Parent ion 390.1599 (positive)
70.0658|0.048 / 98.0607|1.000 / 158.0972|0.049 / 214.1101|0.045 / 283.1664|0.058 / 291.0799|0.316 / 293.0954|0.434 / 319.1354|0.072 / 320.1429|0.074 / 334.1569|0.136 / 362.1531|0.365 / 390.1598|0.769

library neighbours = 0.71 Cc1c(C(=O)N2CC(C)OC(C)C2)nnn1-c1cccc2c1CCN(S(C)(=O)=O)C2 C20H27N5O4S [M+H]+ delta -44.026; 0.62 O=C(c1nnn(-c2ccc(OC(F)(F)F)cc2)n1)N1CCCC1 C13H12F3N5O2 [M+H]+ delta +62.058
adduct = [M+H]+
neutral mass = 389.1522
candidate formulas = C26H19N3O (-0.5 ppm), C18H23N5O3S (+1.2 ppm), C16H28N3O4PS (-3.1 ppm), C18H23F4N3S (-5.8 ppm), C11H28N5O6PS (+7.3 ppm); 104 CHNOPSFCl formulas within 10 ppm
formula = C18H23N5O3S
diagnostic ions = 70.0658 = pyrrolinium (proline/pyrrolidine immonium)
smiles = N1(C(=O)c2nnn(-c3cccc4c3CCN(S(C)(=O)=O)C4)c2C)CCCC1
name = 2-methanesulfonyl-5-[5-methyl-4-(pyrrolidine-1-carbonyl)-1H-1,2,3-triazol-1-yl]-1,2,3,4-tetrahydroisoquinoline
instrument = Bruker timsTOF Pro 2
collision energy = 20 eV
ccs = 191.9
